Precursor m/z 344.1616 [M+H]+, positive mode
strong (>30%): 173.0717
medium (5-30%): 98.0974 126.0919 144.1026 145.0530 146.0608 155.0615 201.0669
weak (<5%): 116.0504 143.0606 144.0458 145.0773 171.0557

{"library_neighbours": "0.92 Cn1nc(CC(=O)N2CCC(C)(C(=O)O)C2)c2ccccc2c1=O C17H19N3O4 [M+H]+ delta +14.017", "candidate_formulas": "C14H28F2NO2PS (-0.9 ppm), C18H21N3O4 (+3.3 ppm), C15H25ClF3NO2 (+5.0 ppm); 50 CHNOPSFCl formulas within 10 ppm", "formula": "C18H21N3O4", "precursor_ion": "C18H22N3O4+", "smiles": "CC1CC(C(=O)O)CN(C(=O)Cc2nn(C)c(=O)c3ccccc23)C1", "name": "5-methyl-1-[2-(3-methyl-4-oxo-3,4-dihydrophthalazin-1-yl)acetyl]piperidine-3-carboxylic acid", "instrument": "Bruker timsTOF Pro 2", "collision_energy": "40 eV", "ccs": "181.1"}
